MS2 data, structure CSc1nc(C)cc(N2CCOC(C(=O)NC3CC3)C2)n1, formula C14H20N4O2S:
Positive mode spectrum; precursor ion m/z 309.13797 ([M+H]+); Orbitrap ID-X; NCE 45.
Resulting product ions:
n;mz;rel_int
1;224.08528;999
2;309.13846;181
3;182.07457;176
4;168.05878;95
5;196.05325;76
6;196.09027;31
